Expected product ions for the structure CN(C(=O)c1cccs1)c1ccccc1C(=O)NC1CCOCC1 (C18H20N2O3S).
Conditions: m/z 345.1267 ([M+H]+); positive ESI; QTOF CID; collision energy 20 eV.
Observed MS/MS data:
110.9896   73 [C5H3OS+]
133.0767   49 [C8H9N2+]
244.0430   999 [C13H10NO2S+]
246.0339   24
246.0434   59
Ion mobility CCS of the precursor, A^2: 181.9
